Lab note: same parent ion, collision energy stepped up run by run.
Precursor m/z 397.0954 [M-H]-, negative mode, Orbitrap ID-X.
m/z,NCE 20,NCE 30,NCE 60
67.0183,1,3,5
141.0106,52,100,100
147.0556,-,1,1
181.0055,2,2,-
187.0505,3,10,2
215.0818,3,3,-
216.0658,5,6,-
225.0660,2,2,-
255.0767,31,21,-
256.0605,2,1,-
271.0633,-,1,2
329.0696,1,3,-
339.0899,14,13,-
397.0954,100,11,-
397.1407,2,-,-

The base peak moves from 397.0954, C21H18ClN2O4-, at the lowest energy to 141.0106, C7H6ClO-, at the highest.
FRAGMENTS: 339.0899 C19H16ClN2O2-; 255.0767 C14H11N2O3-; 141.0106 C7H6ClO-
FORMULA: C21H19ClN2O4
NAME: N-(3-{[(4-chloro-2-methylphenoxy)acetyl]amino}-4-methylphenyl)-2-furamide
SMILES: Cc1ccc(NC(=O)c2ccco2)cc1NC(=O)COc1ccc(Cl)cc1C
